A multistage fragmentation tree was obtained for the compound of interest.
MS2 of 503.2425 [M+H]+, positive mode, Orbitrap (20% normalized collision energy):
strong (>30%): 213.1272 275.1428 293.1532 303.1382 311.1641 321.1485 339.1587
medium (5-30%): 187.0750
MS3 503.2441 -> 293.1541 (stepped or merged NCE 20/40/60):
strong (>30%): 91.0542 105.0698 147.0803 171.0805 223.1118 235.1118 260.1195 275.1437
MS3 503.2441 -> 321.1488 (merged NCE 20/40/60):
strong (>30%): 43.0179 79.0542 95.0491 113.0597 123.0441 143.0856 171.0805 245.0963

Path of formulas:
C28H36FO7+ -(C7H15FO4)-> C21H21O3+
{"formula": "C28H35FO7", "name": "amcinonide", "smiles": "CC(=O)OCC(=O)C12OC3(CCCC3)OC1CC1C3CCC4=CC(=O)C=CC4(C)C3(F)C(O)CC12C"}
